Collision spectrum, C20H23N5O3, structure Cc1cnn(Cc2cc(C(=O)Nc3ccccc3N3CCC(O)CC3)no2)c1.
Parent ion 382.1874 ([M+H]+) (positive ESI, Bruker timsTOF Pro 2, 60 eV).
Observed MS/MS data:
90.0340 63 C6H4N+
92.0496 134 C6H6N+
95.0606 269 C5H7N2+
118.0544 154 C7H6N2+
119.0606 999 C7H7N2+
130.0652 139 C9H8N+
132.0690 160 C8H8N2+
133.0763 115 C8H9N2+
135.0556 211 C7H7N2O+
145.0397 201 C8H5N2O+
145.0764 249 C9H9N2+
147.0556 368 C8H7N2O+
169.0764 147 C11H9N2+
171.0916 60 C11H11N2+
173.0714 340 C10H9N2O+
173.1078 395 C11H13N2+
183.0919 124 C12H11N2+
185.0710 60 C11H9N2O+
201.1027 265 C12H13N2O+
Ion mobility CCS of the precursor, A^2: 197.5
